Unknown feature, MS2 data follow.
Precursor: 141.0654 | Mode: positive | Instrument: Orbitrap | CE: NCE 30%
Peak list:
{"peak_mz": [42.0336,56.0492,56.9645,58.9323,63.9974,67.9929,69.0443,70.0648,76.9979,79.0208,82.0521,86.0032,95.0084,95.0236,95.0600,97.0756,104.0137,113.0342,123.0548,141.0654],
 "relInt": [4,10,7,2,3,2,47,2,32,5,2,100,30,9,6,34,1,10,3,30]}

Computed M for [M+H]+: 141.0654 - 1.0073 = 140.0581
The 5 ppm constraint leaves C6H8N2O2 alone (-3.2 ppm, RDBE 4).
Here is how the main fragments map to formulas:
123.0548 C6H7N2O+, loss of water (H2O)
113.0342 C4H5N2O2+, loss of ethylene (C2H4)
97.0756 C5H9N2+, loss of carbon dioxide (CO2)
95.0600 C5H7N2+, loss of formic acid (or H2O + CO) (CH2O2)
95.0236 C4H3N2O+, loss of C2H6O
69.0443 C3H5N2+, loss of C3H4O2
Bond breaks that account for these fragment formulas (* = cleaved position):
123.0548 *C(=O)c1cn[nH]c1CC
113.0342 *c1[nH]ncc1C(=O)O
97.0756 *c1cn[nH]c1CC
95.0600 *c1cn[nH]c1CC
We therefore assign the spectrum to CCc1[nH]ncc1C(=O)O, a compound of formula C6H8N2O2.
